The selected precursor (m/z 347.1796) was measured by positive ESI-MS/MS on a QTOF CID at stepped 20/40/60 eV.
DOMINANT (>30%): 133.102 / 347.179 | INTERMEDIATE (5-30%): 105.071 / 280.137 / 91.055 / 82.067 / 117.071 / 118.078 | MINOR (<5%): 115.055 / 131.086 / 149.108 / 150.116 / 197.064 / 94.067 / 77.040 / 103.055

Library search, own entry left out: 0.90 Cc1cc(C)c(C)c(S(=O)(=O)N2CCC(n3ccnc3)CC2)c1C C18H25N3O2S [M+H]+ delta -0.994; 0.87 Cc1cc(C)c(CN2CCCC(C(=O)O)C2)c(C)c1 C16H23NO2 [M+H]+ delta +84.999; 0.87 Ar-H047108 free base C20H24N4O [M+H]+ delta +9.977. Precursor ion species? [M+H]+. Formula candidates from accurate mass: C19H23F5 (+1.0 ppm), C19H26N2O2S (+2.4 ppm), C10H25F2N6O3P (+8.5 ppm); 56 CHNOPSFCl formulas within 10 ppm. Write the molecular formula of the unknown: C19H26N2O2S. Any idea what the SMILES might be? c1ccn(C2CCN(S(=O)(=O)c3c(C)c(C)cc(C)c3C)CC2)c1.
